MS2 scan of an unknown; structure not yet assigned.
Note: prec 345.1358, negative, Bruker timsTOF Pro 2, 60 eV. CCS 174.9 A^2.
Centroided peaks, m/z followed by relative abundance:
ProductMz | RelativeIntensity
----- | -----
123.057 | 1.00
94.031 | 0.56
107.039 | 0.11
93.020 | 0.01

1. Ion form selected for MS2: [M-H]-
2. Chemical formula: C17H19FN4O3
3. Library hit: N-[(4-{[1-(4-fluoro-1H-pyrrole-2-carbonyl)pyrrolidin-3-yl]oxy}pyridin-2-yl)methyl]acetamide
4. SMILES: CC(=O)NCc1cc(OC2CCN(C(=O)c3cc(F)c[nH]3)C2)ccn1
